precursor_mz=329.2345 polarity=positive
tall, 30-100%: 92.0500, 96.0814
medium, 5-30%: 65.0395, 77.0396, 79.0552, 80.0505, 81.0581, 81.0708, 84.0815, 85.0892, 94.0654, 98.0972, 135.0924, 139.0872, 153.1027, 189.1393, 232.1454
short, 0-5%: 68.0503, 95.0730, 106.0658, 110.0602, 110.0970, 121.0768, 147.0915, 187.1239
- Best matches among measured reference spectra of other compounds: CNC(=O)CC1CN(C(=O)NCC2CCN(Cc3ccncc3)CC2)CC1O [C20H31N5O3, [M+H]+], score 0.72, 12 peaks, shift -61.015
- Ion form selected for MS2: [M+H]+
- Neutral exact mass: 328.2263
- Write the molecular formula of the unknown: C19H28N4O
- Formula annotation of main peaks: 232.1454 C13H18N3O+, 189.1393 C12H17N2+, 96.0814 C6H10N+, 92.0500 C6H6N+, 81.0708 C6H9+, 81.0581 C5H7N+, 80.0505 C5H6N+, 79.0552 C6H7+
- Which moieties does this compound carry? tertiary amine; urea; pyridine; piperidine; pyrrolidine
- Which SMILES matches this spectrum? CC12CC(CN1C(=O)NCC1CCN(Cc3ccncc3)CC1)C2
- Proper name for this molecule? 1-methyl-N-({1-[(pyridin-4-yl)methyl]piperidin-4-yl}methyl)-2-azabicyclo[2.1.1]hexane-2-carboxamide
- Which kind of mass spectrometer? Bruker timsTOF Pro 2
- CE: 60 eV
- Collision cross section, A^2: 180.5
